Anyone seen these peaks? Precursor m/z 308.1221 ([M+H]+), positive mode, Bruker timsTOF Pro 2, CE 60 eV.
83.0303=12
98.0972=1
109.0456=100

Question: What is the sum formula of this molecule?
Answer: C15H18FN3OS
Question: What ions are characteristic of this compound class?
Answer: 109.0456 = fluorobenzyl
Question: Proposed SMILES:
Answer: Fc1ccccc1COC1CCN(Cc2nncs2)CC1
